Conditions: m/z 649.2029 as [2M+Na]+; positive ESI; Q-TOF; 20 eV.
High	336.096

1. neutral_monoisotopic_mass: 313.1063
2. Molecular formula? C16H15N3O4
3. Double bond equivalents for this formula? 11
